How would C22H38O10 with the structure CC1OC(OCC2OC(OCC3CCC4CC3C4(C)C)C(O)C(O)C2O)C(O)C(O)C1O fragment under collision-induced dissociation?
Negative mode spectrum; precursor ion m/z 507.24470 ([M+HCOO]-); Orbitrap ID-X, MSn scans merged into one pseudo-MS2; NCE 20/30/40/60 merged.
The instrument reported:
101.02438  1.00
59.01370  0.89
71.01374  0.54
315.17928  0.48
161.04550  0.43
85.02941  0.42
113.02441  0.39
73.02939  0.32
83.01376  0.24
55.01878  0.21
461.23744  0.14
43.01876  0.11
57.03443  0.09
159.02990  0.09
99.00872  0.08
44.99798  0.08
89.02441  0.07
41.00309  0.06
143.03501  0.05
95.01380  0.05
